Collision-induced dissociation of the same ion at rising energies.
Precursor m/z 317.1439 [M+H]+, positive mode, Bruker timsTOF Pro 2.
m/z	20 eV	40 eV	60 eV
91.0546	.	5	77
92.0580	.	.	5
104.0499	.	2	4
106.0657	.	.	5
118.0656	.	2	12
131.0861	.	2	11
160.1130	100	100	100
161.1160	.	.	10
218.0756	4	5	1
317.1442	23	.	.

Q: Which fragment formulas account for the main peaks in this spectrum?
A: 160.1130 C11H14N+; 131.0861 C10H11+; 118.0656 C8H8N+; 91.0546 C7H7+
Q: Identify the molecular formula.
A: C16H20N4OS
Q: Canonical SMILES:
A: CCc1nnc(NC(=O)C(c2ccccc2)N2CCCC2)s1
